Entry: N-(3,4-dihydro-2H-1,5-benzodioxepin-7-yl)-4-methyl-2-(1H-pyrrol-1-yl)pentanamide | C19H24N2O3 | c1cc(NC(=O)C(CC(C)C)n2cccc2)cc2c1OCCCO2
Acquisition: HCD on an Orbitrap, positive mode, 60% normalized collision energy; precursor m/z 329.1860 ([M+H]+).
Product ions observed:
strong (>30%): 80.049 [C5H6N+] 94.065 [C6H8N+]
medium (5-30%): 136.112 [C9H14N+] 43.054 [C3H7+]
weak (<5%): 41.038 [C3H5+] 69.070 [C5H9+] 164.070 [C9H10NO2+]
